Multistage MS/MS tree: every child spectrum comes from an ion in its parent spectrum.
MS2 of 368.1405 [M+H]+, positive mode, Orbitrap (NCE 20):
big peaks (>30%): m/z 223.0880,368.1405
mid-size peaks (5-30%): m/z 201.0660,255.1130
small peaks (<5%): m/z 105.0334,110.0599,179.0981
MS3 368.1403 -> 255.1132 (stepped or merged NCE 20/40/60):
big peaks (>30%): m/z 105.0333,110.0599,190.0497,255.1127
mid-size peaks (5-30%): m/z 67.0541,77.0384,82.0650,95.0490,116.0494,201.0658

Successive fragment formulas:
C20H19FN3O3+ -(C5H4FNO)-> C15H15N2O2+
Which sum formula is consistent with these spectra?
C20H18FN3O3
Inferred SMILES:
O=C(c1cc(-c2ccccc2)on1)N1CCC(COc2ccc(F)cn2)C1
